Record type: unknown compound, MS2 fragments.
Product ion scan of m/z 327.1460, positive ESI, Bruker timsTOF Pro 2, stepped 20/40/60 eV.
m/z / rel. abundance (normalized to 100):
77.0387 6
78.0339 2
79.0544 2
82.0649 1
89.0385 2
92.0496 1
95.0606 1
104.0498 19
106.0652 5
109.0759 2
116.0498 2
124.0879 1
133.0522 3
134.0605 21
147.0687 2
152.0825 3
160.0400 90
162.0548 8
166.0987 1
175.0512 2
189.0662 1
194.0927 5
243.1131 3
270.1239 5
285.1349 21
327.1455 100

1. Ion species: [M+H]+
2. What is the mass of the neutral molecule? 326.1379
3. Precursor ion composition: C17H19N4O3+
4. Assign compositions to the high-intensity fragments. 285.1349 C15H17N4O2+, 162.0548 C9H8NO2+, 160.0400 C9H6NO2+, 134.0605 C8H8NO+, 104.0498 C7H6N+
5. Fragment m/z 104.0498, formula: C7H6N+
6. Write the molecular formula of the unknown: C17H18N4O3
7. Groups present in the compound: amide; pyridine; piperidine; furan
8. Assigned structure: Cc1ccc2oc(C(=O)N3CCCC(c4noc(C)n4)C3)cc2n1
9. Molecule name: 3-(5-methyl-1,2,4-oxadiazol-3-yl)-1-{5-methylfuro[3,2-b]pyridine-2-carbonyl}piperidine
